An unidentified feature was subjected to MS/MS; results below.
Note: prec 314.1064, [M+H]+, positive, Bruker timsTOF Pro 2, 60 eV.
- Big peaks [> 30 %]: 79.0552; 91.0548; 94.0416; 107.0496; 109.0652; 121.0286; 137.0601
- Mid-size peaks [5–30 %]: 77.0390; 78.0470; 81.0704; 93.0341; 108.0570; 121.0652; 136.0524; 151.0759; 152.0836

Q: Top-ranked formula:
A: C14H19NO5S
Q: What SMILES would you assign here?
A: COc1cc(C)c(S(=O)(=O)CC(=O)NC2CC2)cc1OC
